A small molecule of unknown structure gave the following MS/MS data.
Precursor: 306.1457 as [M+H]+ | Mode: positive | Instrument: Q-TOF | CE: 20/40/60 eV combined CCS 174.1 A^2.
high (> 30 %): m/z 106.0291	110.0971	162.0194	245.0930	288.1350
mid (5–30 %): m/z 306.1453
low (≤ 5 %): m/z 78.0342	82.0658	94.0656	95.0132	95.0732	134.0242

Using [M+H]+, the arithmetic 306.1457 - 1.0073 gives 305.1384 Da for M.
Even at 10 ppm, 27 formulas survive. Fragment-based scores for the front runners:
C15H19N3O4 +2.8 ppm, 100%
C13H21F2N3OS +3.6 ppm, 78%
C10H20ClN7O2 +5.6 ppm, 86%
C9H20N7O3P +6.2 ppm, 79%
Fragment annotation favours C15H19N3O4, with a +2.8 ppm error and RDBE of 8.
Fragments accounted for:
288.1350 C15H18N3O3+, loss of water (H2O)
245.0930 C13H13N2O3+, loss of C2H7NO
162.0194 C8H4NO3+, loss of C7H16N2O
134.0242 C7H4NO2+, loss of C8H16N2O2
110.0971 C7H12N+, loss of C8H8N2O4
106.0291 C6H4NO+, loss of C9H16N2O3
94.0656 C6H8N+, loss of C9H12N2O4
Substructure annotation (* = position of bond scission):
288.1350 *C1(CNC(=O)c2ncoc2-c2ccco2)CCN(C)CC1
162.0194 *C(=O)c1ncoc1-c1ccco1
134.0242 *c1ncoc1-c1ccco1
110.0971 *CC1(*)CCN(C)CC1
Pretty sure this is 5-(furan-2-yl)-N-[(4-hydroxy-1-methylpiperidin-4-yl)methyl]-1,3-oxazole-4-carboxamide, C15H19N3O4, SMILES CN1CCC(O)(CNC(=O)c2ncoc2-c2ccco2)CC1.
